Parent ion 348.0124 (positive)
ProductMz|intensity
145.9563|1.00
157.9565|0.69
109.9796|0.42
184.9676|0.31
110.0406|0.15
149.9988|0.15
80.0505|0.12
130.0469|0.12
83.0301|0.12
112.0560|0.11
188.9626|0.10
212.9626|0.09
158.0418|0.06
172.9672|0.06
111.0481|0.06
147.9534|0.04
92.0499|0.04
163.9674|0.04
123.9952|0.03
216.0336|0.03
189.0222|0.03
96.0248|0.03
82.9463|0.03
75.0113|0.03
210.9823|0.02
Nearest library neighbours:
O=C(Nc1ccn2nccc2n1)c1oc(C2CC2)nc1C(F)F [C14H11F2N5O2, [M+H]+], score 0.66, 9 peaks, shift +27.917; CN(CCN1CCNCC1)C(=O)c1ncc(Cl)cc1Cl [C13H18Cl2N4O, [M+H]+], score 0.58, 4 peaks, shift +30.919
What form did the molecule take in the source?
[M+H]+
Provide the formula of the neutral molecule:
C13H9Cl2F2N3O2
Main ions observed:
172.9672 C6H3Cl2N2+; 158.0418 C7H6F2NO+; 149.9988 C7HFNO2+; 145.9563 C5H2Cl2N+; 130.0469 C6H6F2N+; 112.0560 C6H7FN+; 110.0406 C6H5FN+; 109.9796 C5HClN+
Best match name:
2-cyclopropyl-N-(3,5-dichloropyridin-2-yl)-4-(difluoromethyl)-1,3-oxazole-5-carboxamide
Identify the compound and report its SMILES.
O=C(Nc1ncc(Cl)cc1Cl)c1oc(C2CC2)nc1C(F)F
MS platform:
Bruker timsTOF Pro 2
Collision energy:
60 eV
CCS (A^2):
170.6
